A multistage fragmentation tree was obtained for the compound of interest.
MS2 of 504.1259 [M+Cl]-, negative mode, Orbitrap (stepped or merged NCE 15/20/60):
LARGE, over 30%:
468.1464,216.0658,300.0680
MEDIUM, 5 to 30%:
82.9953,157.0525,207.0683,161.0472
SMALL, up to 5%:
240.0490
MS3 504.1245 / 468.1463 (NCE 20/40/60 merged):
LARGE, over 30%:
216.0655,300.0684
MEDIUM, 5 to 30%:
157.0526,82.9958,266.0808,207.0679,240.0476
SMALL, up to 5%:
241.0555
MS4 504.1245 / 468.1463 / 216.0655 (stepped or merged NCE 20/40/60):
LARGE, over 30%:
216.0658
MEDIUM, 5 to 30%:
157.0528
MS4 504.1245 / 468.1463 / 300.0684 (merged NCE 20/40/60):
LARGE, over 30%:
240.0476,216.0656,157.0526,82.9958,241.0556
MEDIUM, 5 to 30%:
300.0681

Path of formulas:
C25H27ClNO6S-, minus ClH gives C25H26NO6S-, minus C13H16O3S gives C12H10NO3-
C25H27ClNO6S-, minus ClH gives C25H26NO6S-, minus C9H12O3 gives C16H14NO3S-
Q: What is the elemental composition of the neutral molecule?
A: C25H27NO6S
Q: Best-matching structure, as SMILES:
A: COC(=O)C1=C(C)NC2=C(C(=O)CC(c3cccs3)C2)C1c1ccc(OC)c(OC)c1OC
